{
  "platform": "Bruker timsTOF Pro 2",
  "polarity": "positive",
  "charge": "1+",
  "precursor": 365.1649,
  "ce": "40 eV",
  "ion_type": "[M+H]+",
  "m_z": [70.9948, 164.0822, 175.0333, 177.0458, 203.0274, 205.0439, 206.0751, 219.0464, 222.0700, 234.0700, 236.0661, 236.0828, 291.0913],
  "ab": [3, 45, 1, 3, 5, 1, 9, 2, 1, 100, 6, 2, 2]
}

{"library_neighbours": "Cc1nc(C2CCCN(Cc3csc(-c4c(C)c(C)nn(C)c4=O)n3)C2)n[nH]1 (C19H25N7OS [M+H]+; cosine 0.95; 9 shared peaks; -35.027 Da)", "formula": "C17H24N4O3S", "fragments": "234.0700 C11H12N3OS+; 206.0751 C10H12N3S+; 203.0274 C10H7N2OS+", "smiles": "COC1CC(CO)N(Cc2csc(-c3c(C)c(C)nn(C)c3=O)n2)C1"}
